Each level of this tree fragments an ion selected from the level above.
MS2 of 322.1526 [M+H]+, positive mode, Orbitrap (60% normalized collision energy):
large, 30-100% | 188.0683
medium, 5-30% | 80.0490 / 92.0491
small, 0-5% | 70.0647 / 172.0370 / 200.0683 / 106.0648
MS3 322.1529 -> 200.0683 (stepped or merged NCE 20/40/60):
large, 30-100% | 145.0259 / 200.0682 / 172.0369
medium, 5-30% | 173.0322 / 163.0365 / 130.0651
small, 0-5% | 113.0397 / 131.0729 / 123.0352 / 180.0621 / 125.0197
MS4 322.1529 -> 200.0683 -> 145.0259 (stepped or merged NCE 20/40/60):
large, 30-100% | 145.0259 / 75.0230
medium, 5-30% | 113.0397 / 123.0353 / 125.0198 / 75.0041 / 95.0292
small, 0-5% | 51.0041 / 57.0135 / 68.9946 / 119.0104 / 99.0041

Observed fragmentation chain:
C17H19F3N3+ -(C7H10N2)-> C10H9F3N+ -(C3H5N)-> C7H4F3+
formula: C17H18F3N3
smiles: FC(F)(F)c1cccc(N2CCN(Cc3ccncc3)CC2)c1
name: 1-[(pyridin-4-yl)methyl]-4-[3-(trifluoromethyl)phenyl]piperazine
